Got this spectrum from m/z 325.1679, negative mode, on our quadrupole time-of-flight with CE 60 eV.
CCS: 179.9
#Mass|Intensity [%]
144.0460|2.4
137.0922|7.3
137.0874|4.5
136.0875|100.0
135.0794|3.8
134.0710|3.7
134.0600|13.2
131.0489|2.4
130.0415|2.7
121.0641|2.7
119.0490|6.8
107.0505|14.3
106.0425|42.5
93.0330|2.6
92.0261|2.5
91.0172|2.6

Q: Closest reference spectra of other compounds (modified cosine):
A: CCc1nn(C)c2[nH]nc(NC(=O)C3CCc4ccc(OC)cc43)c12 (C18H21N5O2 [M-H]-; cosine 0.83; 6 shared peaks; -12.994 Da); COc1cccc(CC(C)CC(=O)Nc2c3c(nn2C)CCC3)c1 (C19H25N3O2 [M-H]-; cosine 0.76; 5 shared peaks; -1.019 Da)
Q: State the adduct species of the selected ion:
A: [M-H]-
Q: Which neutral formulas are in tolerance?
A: C15H23FN4O3 (-0.7 ppm), C18H22N4O2 (+2.8 ppm), C13H28FN2O4P (-5.8 ppm); 32 CHNOPSFCl formulas within 10 ppm
Q: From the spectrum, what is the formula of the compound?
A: C18H22N4O2
Q: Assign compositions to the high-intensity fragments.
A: 136.0875 C7H10N3-; 134.0710 C7H8N3-; 134.0600 C8H8NO-; 119.0490 C8H7O-; 107.0505 C7H7O-; 106.0425 C5H4N3-
Q: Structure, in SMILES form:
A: CC(C)c1nccc(NCCN2Cc3ccccc3OCC2=O)n1
